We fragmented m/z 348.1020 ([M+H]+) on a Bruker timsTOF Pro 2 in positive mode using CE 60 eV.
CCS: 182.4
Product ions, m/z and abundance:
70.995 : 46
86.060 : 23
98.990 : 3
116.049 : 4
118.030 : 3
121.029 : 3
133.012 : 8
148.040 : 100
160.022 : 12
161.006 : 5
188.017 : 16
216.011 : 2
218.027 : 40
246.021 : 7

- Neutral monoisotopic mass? 347.0940
- What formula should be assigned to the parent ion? C16H18N3O4S+
- Propose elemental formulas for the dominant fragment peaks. 246.021 C12H8NO3S+, 218.027 C11H8NO2S+, 188.017 C10H6NOS+, 160.022 C9H6NS+, 121.029 C7H5O2+, 86.060 C4H8NO+
- Which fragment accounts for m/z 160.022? C9H6NS+
- What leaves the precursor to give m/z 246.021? C4H10N2O
- Which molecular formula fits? C16H17N3O4S
- How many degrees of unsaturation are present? 10
- What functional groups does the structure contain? amide; benzene ring; thiazole
- Report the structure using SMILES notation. NC(=O)CCCNC(=O)Cc1csc(-c2ccc3c(c2)OCO3)n1
- Compound: 4-{2-[2-(1,3-dioxaindan-5-yl)-1,3-thiazol-4-yl]acetamido}butanamide
